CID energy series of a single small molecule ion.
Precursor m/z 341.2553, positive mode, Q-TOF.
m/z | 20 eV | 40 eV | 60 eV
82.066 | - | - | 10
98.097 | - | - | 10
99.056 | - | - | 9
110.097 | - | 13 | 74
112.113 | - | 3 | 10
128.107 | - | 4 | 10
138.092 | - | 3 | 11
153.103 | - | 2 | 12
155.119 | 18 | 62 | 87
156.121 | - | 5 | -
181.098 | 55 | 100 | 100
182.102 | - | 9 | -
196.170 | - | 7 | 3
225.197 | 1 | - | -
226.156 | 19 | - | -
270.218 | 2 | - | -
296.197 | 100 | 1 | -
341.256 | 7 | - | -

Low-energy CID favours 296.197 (C15H26N3O3+), whereas high-energy CID favours 181.098 (C9H13N2O2+).
adduct: [M+H]+
fragments: 296.197 C15H26N3O3+; 226.156 C11H20N3O2+; 181.098 C9H13N2O2+; 155.119 C8H15N2O+; 153.103 C8H13N2O+; 138.092 C8H12NO+; 128.107 C7H14NO+; 112.113 C7H14N+
formula: C17H32N4O3
smiles: C1(C)CN(CC2CCN(CC(=O)NC(=O)NCC)CC2)CC(C)O1
